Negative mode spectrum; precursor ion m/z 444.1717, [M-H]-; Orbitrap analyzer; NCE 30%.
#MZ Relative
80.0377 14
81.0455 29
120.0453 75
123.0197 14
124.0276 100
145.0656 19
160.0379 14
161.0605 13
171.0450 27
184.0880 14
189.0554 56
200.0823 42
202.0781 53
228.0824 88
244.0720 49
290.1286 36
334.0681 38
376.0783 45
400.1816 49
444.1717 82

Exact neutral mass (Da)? 445.1802. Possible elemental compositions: C13H26ClF6N7O (-0.4 ppm), C23H29Cl2N5 (-2.3 ppm), C12H28ClN9O7 (-2.3 ppm), C26H24FN3O3 (-2.7 ppm), C10H27ClF3N9O5 (+3.1 ppm); 88 CHNOPSFCl formulas within 5 ppm. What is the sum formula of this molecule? C26H24FN3O3. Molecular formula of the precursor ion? C26H23FN3O3-. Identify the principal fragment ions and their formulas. 244.0720 C12H10N3O3-, 202.0781 C11H9FN3-, 124.0276 C5H4N2O2-. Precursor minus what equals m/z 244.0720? C14H13F. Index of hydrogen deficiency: 16. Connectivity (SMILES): O=C(O)c1cnc(CN(Cc2ccc(F)cc2)Cc2ccc(OCc3ccccc3)cc2)[nH]1.
